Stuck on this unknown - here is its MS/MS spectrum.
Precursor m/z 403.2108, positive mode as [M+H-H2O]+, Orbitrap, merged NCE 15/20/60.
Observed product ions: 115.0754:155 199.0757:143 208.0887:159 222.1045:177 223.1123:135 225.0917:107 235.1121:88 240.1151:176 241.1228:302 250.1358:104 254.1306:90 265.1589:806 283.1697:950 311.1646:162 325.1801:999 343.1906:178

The [M+H-H2O]+ assignment implies a neutral mass of 403.2108 + 17.0033 = 420.2141 Da.
Searched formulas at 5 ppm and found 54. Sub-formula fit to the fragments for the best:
C18H33ClN4O5 +0.3 ppm, 84%
C17H33N4O6P +0.8 ppm, 84%
C23H32O7 -1.7 ppm, 98%
C16H29FN6O6 +2.0 ppm, 85%
The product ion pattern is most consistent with C23H32O7 (mass error -1.7 ppm, RDBE 8).
Product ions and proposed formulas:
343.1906 C21H27O4+, loss of acetic acid (C2H4O2)
325.1801 C21H25O3+, loss of C2H6O3
283.1697 C19H23O2+, loss of C4H8O4
265.1589 C19H21O+, loss of C4H10O5
241.1228 C16H17O2+, loss of C7H14O4
240.1151 C16H16O2+, loss of C7H15O4
222.1045 C16H14O+, loss of C7H17O5
Molecule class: Lipids and lipid-like molecules > Prenol lipids > Diterpenoids
Record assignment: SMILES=COC(=O)C1(C)CCC(O)C2(C)c3c(O)cc(C(C)C)cc3C(O)C(OC(C)=O)C12; formula=C23H32O7
